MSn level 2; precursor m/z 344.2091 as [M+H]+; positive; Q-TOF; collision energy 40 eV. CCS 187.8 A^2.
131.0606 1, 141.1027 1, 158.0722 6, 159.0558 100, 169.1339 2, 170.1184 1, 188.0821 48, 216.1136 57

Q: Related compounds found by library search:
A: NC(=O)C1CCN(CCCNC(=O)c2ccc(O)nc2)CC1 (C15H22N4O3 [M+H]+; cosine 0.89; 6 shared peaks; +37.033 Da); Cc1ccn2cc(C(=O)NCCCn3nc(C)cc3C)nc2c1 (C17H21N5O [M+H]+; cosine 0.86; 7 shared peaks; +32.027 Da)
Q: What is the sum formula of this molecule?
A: C18H25N5O2
Q: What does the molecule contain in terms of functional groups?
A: amide; tertiary amine; pyridine; piperidine; imidazole
Q: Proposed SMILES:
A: Cc1ccn2cc(C(=O)NCCCN3CCC(C(N)=O)CC3)nc2c1
